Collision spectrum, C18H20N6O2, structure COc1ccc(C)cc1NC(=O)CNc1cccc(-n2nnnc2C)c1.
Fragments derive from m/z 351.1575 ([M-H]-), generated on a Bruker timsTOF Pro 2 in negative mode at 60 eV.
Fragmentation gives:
s (> 30 %): [121.053 148.041 158.073]
m (5–30 %): [116.038 130.053 131.061 144.057 145.064 146.072 156.056]
w (≤ 5 %): [104.038 117.045 155.048]
Collision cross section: 192.8
